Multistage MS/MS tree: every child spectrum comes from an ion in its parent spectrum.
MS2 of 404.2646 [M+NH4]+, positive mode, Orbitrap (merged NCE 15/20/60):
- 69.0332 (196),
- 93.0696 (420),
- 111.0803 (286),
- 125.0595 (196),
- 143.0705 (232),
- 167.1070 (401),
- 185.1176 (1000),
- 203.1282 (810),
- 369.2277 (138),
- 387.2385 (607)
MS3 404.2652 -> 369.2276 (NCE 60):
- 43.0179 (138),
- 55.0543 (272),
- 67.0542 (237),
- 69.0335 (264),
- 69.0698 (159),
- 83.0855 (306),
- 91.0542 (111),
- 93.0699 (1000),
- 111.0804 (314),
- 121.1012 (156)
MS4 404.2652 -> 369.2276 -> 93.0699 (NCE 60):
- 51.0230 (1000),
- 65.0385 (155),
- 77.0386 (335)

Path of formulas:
C20H38NO7+ -(H5NO)-> C20H33O6+ -(C13H24O6)-> C7H9+
{"formula": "C20H34O7", "smiles": "CC(O)CC1CCC(C(C)C(=O)OC(C)CC2CCC(C(C)C(=O)O)O2)O1", "name": "2-[5-[2-[2-[5-(2-hydroxypropyl)oxolan-2-yl]propanoyloxy]propyl]oxolan-2-yl]propanoic acid"}
